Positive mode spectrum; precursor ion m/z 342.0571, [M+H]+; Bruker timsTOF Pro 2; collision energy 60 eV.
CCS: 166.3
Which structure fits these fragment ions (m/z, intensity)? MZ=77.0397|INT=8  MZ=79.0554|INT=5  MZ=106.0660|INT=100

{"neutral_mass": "341.0489", "precursor_ion": "C15H17ClNO4S+", "fragments": "106.0660 C7H8N+; 79.0554 C6H7+; 77.0397 C6H5+", "diagnostic_ions": "77.0397 = phenyl", "formula": "C15H16ClNO4S", "rdbe": "8", "groups": "alcohol, methoxy, aniline nitrogen, sulfonamide, benzene ring, aryl chloride", "smiles": "COc1ccc(Cl)cc1S(=O)(=O)N(CCO)c1ccccc1"}
